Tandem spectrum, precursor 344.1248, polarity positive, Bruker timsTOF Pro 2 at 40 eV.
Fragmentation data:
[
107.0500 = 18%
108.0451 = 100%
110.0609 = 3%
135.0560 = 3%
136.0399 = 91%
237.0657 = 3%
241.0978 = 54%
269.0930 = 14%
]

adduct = [M+H]+
neutral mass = 343.1168
precursor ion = C17H18N3O5+
neutral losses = C2H5NO2 (glycine) to 269.0930
formula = C17H17N3O5
smiles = c1cc(NC(=O)c2cccc(=O)n2C)ccc1CC(=O)NCC(=O)O
name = 2-{2-[4-(1-methyl-6-oxo-1,6-dihydropyridine-2-amido)phenyl]acetamido}acetic acid
